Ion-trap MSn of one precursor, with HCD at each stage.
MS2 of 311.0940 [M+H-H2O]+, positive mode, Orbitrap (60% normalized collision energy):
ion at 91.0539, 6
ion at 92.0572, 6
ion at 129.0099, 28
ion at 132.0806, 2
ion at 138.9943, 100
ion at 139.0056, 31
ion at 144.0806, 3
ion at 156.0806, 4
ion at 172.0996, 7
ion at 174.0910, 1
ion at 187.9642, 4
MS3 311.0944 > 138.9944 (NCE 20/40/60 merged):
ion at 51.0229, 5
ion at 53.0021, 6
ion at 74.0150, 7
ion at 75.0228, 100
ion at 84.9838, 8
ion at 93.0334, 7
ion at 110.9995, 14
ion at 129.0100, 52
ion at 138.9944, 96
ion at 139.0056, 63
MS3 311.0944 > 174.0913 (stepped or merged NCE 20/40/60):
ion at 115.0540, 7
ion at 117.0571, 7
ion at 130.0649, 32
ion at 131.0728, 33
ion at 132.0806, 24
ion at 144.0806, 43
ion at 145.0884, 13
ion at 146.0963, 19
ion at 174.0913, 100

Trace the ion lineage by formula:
C18H16ClN2O+ -(C11H12N2)-> C7H4ClO+
C18H16ClN2O+ -(C7H4ClN)-> C11H12NO+
1. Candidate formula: C18H17ClN2O2
2. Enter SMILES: Cn1cc(C(O)CNC(=O)c2cccc(Cl)c2)c2ccccc21
